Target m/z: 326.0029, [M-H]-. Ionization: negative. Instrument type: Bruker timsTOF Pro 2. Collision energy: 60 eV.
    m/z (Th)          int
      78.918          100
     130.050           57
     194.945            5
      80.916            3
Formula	C13H14BrNO4
Smiles	O=C(O)C1COCCN1C(=O)Cc1ccccc1Br
